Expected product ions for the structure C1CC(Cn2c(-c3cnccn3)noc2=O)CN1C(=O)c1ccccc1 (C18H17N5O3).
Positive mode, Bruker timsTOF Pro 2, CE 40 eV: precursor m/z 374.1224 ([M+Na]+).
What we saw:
TALL, over 30%: 110.061 [C6H8NO+] | MEDIUM, 5 to 30%: 161.004, 220.066, 214.082
CCS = 190.1
